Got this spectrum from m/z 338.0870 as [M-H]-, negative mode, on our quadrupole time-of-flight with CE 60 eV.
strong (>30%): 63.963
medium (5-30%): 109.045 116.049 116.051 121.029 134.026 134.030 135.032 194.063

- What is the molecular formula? C16H18FNO4S
- What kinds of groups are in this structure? methoxy, sulfonamide, benzene ring, aryl fluoride
- SMILES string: COc1ccc(OC)c(CNS(=O)(=O)Cc2ccccc2F)c1
